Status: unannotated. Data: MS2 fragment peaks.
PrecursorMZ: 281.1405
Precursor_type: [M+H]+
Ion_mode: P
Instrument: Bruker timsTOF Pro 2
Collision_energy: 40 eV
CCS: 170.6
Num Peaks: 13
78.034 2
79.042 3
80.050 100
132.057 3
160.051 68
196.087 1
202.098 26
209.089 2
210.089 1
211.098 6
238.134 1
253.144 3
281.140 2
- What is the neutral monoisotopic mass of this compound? 280.1324
- Give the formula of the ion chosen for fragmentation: C16H17N4O+
- Annotate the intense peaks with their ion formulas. 211.098 C12H11N4+; 202.098 C11H12N3O+; 160.051 C8H6N3O+; 80.050 C5H6N+; 79.042 C5H5N+
- Fragment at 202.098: C11H12N3O+
- Lost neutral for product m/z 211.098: C4H6O
- What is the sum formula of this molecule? C16H16N4O
- Count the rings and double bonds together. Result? 11
- Which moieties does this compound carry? amide, benzene ring, pyridine, imidazole
- Structure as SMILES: c1cccc2nc(NC(=O)c3ccncc3)n(CCC)c12
